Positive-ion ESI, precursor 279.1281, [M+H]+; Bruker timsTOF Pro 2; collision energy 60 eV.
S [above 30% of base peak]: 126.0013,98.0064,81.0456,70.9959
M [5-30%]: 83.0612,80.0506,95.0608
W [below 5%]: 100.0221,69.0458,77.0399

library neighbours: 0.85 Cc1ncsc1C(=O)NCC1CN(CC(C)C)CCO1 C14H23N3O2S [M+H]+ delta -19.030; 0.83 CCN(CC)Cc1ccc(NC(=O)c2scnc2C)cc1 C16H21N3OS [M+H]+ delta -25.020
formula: C13H18N4OS
fragments: 126.0013 C5H4NOS+; 98.0064 C4H4NS+; 83.0612 C4H7N2+; 81.0456 C4H5N2+; 80.0506 C5H6N+
smiles: Cc1ncsc1C(=O)NCc1nccn1CC(C)C
